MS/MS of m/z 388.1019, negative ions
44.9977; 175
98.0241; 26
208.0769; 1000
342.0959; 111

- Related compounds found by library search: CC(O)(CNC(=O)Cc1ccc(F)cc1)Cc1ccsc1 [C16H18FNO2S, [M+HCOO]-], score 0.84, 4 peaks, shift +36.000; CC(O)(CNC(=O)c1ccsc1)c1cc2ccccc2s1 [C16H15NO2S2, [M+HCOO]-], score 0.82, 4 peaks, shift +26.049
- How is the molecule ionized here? [M+HCOO]-
- Candidate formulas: C11H22FN3O4S2 (+0.4 ppm), C14H19ClFN5S (+0.9 ppm), C19H18FNO2S (-1.5 ppm); 37 CHNOPSFCl formulas within 5 ppm
- Empirical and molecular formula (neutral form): C19H18FNO2S
- For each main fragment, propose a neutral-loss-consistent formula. 342.0959 C19H17FNO2S-
- Suggested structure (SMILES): c1cc(F)ccc1CC(=O)NCC(C)(O)c1cc2ccccc2s1
- Instrument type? Orbitrap ID-X
- Energy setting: NCE 20
